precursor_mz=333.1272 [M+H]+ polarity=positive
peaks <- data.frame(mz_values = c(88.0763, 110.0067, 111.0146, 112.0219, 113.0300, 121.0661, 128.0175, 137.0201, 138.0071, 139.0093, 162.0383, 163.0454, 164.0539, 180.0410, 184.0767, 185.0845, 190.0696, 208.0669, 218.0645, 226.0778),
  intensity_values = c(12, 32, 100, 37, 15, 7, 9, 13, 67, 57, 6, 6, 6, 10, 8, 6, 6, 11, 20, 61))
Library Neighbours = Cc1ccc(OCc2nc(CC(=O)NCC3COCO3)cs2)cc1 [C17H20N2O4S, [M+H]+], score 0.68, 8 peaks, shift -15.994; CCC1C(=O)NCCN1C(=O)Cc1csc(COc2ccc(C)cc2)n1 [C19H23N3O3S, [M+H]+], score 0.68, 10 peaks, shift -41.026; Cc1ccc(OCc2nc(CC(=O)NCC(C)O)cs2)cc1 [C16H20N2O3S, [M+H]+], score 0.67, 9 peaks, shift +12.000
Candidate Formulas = C7H16ClF3N10 (-0.2 ppm), C17H20N2O3S (+1.4 ppm), C8H25N6O2PS2 (-5.7 ppm); 72 CHNOPSFCl formulas within 10 ppm
Formula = C17H20N2O3S
Smiles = Cc1ccc(OCc2nc(CC(=O)NC3CC(O)C3)cs2)cc1
Instrument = Bruker timsTOF Pro 2
Collision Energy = 40 eV
Ccs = 187.0
